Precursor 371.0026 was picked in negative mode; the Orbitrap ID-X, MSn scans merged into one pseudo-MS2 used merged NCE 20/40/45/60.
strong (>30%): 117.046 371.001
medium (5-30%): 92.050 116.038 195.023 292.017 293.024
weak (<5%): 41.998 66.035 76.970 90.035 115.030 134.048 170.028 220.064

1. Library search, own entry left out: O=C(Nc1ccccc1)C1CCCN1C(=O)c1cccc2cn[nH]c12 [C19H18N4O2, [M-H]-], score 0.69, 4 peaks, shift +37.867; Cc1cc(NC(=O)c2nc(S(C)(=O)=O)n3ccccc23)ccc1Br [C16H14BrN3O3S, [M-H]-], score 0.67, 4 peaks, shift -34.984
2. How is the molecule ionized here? [M-H]-
3. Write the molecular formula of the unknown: C15H14Cl2N2O3S
4. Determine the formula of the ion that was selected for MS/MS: C15H13Cl2N2O3S-
5. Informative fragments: 41.998 = cyanate
6. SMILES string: CS(=O)(=O)Nc1ccc(C(=O)NCc2ccc(Cl)cc2Cl)cc1
